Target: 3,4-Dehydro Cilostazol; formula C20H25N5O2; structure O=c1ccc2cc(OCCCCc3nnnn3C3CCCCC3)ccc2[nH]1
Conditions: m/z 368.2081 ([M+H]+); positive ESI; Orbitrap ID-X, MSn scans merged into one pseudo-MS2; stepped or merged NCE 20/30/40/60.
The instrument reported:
mass  RelativeIntensity  label
55.029  15.5
55.054  17.8  C4H7+
63.023  8.9
89.039  34.5
97.076  9.4
116.050  21.4  C8H6N+
125.082  100.0  C5H9N4+
128.050  10.2  C9H6N+
144.044  22.7  C9H6NO+
146.060  30.6  C9H8NO+
162.055  59.2  C9H8NO2+
172.076  7.2  C11H10NO+
174.055  20.9  C10H8NO2+
187.050  12.3
200.071  9.6  C12H10NO2+
207.161  14.5  C11H19N4+
241.097  12.8
258.124  7.5
286.130  31.8  C14H16N5O2+
368.208  21.2  C20H26N5O2+
